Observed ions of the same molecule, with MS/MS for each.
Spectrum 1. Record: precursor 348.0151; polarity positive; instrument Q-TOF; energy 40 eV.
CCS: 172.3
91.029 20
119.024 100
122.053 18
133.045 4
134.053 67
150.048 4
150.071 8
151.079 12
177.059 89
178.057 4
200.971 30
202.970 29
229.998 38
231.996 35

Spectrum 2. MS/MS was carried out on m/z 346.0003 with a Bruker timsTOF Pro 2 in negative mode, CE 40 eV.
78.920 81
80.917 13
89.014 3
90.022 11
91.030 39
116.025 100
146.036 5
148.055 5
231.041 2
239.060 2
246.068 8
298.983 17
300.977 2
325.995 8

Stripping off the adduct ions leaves 347.0078 from 348.0151 as [M+H]+; 347.0076 from 346.0003 as [M-H]-.
formula: C15H11BrFN3O
fragments: from the [M+H]+ precursor, 229.998 C9H10BrFN+, 200.971 C8H7BrF+, 177.059 C10H8FNO+, 134.053 C9H7F+, 119.024 C6H3N2O+
smiles: N#Cc1ccc(C(=O)N2CCc3c(Br)ccc(F)c3C2)[nH]1
